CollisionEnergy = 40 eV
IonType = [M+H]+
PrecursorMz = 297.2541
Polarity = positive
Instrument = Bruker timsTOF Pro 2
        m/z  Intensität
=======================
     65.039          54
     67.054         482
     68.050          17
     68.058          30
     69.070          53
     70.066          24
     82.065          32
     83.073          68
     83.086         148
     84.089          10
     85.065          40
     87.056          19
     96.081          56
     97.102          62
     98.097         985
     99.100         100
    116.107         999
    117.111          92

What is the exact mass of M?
296.2464
State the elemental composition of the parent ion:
C17H33N2O2+
Give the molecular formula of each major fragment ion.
116.107 C6H14NO+, 98.097 C6H12N+, 83.086 C6H11+, 83.073 C5H9N+, 67.054 C5H7+
Which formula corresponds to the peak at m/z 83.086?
C6H11+
Determine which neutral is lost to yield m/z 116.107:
C11H19NO
Chemical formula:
C17H32N2O2
Total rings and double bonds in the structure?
3
Detected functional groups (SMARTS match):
alcohol; urea
In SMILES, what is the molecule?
CC(CCC1CCCCC1)NC(=O)N(C)CC1CC(O)C1
